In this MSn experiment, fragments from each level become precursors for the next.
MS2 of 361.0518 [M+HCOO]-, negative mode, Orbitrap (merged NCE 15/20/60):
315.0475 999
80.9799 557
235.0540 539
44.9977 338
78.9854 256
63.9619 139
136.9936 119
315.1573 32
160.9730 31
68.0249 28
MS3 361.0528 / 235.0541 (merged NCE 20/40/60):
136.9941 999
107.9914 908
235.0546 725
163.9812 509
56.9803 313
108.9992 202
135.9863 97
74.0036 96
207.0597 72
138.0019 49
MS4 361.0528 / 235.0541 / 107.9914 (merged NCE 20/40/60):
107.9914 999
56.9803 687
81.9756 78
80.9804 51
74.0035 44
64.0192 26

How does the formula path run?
C13H17N2O6S2-, minus C2H6O4S gives C11H11N2O2S-, minus C6H9NO2 gives C5H2NS-
formula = C12H16N2O4S2
smiles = CS(=O)(=O)c1cc(C(=O)NCC(=O)N2CCCC2)cs1
